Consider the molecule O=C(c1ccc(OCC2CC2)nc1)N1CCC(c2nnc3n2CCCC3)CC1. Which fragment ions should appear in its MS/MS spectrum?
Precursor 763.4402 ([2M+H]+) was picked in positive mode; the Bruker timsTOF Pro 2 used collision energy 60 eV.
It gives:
major, above 30% of base peak: m/z 328.178, 382.225
moderate, 5-30%: m/z 122.025, 176.071, 207.161
minor, below 5%: m/z 205.146, 233.141
CCS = 276.6
